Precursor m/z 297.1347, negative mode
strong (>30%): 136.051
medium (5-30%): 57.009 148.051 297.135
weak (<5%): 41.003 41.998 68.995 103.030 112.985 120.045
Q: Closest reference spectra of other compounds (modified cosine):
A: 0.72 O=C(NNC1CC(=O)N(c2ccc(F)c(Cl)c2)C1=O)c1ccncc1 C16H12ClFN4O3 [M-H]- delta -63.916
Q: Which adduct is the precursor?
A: [M-H]-
Q: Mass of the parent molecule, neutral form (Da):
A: 298.1430
Q: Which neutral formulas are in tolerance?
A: C8H22N6O4S (-1.2 ppm), C16H26OS2 (-1.8 ppm), C12H23FO7 (-2.7 ppm), C16H18N4O2 (-3.4 ppm), C10H23ClN4O4 (+4.0 ppm); 15 CHNOPSFCl formulas within 5 ppm
Q: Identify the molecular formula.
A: C16H18N4O2
Q: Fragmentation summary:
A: 148.051 C7H6N3O-, 136.051 C6H6N3O-, 57.009 CHN2O-, 41.998 CNO-
Q: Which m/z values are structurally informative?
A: 41.998 = cyanate
Q: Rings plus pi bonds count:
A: 10
Q: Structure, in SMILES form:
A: O=C(CCNNC(=O)c1ccncc1)NCc1ccccc1
Q: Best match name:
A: Nialamide
Q: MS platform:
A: Orbitrap ID-X
Q: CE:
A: NCE 15/20/60 merged
